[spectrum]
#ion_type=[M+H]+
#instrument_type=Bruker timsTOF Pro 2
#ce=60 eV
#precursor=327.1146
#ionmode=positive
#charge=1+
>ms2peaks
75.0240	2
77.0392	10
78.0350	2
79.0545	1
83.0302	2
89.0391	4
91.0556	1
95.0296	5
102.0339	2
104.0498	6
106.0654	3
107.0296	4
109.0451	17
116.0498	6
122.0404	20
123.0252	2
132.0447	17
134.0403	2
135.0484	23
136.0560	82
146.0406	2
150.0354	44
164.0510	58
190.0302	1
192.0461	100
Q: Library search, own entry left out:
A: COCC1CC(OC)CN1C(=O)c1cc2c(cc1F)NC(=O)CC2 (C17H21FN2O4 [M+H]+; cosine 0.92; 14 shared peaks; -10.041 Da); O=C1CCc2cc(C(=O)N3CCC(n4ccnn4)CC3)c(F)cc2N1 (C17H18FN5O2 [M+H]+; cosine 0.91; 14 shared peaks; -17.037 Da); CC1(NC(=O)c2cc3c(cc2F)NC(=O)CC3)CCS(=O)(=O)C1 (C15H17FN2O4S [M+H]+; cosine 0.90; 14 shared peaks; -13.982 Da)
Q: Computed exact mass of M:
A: 326.1067
Q: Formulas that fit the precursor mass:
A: C12H20ClF5O2 (+0.4 ppm), C18H15FN2O3 (+2.0 ppm), C13H19ClN6S (-2.2 ppm); 64 CHNOPSFCl formulas within 10 ppm
Q: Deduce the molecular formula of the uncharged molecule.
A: C18H15FN2O3
Q: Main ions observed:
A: 192.0461 C10H7FNO2+; 164.0510 C9H7FNO+; 150.0354 C8H5FNO+; 136.0560 C8H7FN+; 135.0484 C8H6FN+
Q: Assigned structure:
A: c1cc(NC(=O)c2cc3c(cc2F)NC(=O)CC3)cc2c1COC2
